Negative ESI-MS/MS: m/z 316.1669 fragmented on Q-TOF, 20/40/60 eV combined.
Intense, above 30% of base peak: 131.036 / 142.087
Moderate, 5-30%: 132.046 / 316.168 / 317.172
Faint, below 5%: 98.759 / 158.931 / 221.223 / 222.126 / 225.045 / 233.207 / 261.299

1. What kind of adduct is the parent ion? [M-H]-
2. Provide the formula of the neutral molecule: C17H23N3O3
3. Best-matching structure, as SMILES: c1ccc(-c2onc(C)c2NC(=O)NC(C)(C)C(C)(C)O)cc1
